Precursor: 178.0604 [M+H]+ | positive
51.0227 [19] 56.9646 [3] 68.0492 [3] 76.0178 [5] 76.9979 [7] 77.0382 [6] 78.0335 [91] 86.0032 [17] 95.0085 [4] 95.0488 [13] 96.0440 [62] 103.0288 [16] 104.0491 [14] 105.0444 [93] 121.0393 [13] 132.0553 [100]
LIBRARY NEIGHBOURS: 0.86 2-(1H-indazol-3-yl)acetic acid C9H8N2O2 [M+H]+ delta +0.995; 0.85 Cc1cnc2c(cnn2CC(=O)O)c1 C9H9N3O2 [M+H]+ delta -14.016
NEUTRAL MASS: 177.0538
FORMULA: C8H7N3O2
PRECURSOR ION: C8H8N3O2+
NEUTRAL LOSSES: CH2O2 (formic acid (or H2O + CO)) to 132.0553
SMILES: O=C(O)Cn1ncc2cccnc21
INSTRUMENT: Orbitrap ID-X
COLLISION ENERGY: NCE 60%
